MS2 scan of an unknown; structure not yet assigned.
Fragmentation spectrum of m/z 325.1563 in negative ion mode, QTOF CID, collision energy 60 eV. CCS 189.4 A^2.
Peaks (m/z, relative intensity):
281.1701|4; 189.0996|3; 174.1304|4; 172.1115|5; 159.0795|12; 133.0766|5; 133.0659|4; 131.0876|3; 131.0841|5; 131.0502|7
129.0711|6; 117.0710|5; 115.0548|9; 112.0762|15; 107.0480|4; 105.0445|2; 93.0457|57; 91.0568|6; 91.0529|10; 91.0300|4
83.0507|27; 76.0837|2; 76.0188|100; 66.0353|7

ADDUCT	[M-H]-
FORMULA	C19H22N2O3
NAME	6-[3-benzyl-3-(hydroxymethyl)piperidin-1-yl]pyridine-3-carboxylic acid
SMILES	O=C(O)c1ccc(N2CCCC(CO)(Cc3ccccc3)C2)nc1
